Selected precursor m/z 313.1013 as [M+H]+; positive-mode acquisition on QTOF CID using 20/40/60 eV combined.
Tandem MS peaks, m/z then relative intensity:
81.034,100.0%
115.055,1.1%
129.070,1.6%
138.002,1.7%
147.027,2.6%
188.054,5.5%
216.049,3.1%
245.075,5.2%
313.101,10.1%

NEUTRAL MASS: 312.0932
PRECURSOR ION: C17H17N2O2S+
FRAGMENTS: 245.075 C13H13N2OS+; 216.049 C12H10NOS+; 188.054 C11H10NS+; 81.034 C5H5O+
FORMULA: C17H16N2O2S
RDBE: 11
GROUPS: amide; benzene ring; furan; thiazole
SMILES: O=C(Cc1nc(Cc2ccccc2)cs1)NCc1ccco1
